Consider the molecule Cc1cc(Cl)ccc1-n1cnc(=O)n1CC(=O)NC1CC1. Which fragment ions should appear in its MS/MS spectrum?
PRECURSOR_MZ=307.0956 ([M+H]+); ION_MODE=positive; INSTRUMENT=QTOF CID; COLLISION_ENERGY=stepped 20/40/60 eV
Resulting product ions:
m/z 71.0244,77 78.0344,31 89.0390,32 116.0496,35 117.0575,471 125.0156,94 152.0265,164 167.0372,50 179.0374,114 222.0431,38 250.0382,1000 307.0960,241.
